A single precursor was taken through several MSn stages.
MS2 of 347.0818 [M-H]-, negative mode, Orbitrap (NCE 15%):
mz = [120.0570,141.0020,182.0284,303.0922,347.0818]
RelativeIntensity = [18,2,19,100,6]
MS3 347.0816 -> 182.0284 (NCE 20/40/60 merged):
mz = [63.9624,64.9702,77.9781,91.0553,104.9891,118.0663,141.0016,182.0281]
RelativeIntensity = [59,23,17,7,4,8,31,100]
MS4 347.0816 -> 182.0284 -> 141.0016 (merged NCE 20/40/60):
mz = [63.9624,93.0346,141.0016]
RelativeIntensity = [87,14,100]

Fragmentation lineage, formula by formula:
C15H15N4O4S- -(C7H7N3O2)-> C8H8NO2S- -(C2H3N)-> C6H5O2S-
- Chemical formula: C15H16N4O4S
- What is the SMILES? O=C(O)c1ccccc1S(=O)(=O)N1CCN(c2cnccn2)CC1
